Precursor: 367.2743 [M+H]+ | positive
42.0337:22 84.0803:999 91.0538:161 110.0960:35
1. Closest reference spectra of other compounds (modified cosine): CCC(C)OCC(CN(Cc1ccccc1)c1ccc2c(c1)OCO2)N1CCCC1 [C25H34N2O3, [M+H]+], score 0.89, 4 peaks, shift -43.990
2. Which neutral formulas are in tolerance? C24H34N2O (-0.2 ppm), C14H32F2N8O (+0.8 ppm), C21H35FN2O2 (-3.4 ppm), C17H31FN8 (+4.0 ppm), C22H39O2P (-4.8 ppm); 8 CHNOPSFCl formulas within 5 ppm
3. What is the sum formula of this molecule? C24H34N2O
4. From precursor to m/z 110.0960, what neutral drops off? C17H23NO
5. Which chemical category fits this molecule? Benzene and substituted derivatives / Phenylmethylamines
6. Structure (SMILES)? CC(C)COCC(CN(Cc1ccccc1)c1ccccc1)N1CCCC1
7. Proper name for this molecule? bepridil
8. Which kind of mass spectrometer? Orbitrap ID-X
9. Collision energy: 60% (normalized)
